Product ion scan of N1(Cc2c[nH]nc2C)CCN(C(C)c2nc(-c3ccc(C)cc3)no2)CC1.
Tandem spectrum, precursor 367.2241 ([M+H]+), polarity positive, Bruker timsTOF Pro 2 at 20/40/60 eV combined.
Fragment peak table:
367.2242; 2 = C20H27N6O+
273.1713; 24 = C15H21N4O+
207.1607; 37 = C11H19N4+
113.1076; 100 = C6H13N2+
95.0608; 51 = C5H7N2+
84.0812; 6 = C5H10N+
